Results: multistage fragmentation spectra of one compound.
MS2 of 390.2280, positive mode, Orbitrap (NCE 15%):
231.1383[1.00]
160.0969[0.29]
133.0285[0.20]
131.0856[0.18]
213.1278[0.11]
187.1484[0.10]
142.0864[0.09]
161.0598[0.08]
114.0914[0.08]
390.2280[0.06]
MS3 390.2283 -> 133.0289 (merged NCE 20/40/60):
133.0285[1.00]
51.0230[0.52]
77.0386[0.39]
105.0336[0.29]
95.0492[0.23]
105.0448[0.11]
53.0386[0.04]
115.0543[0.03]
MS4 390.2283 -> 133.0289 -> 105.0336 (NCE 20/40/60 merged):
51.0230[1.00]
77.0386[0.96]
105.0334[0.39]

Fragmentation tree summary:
C22H32NO5+ -(C14H27NO3)-> C8H5O2+ -(CO)-> C7H5O+
{"adduct": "[M+H-H2O]+", "formula": "C22H33NO6", "name": "Berkedrimane B", "smiles": "C(NC(C)=O)(C(=O)OC1CCC(C)(C)C2CC=C3C(=O)OCC3(O)C12C)C(C)C", "reported_from": "Penicillium solitum"}
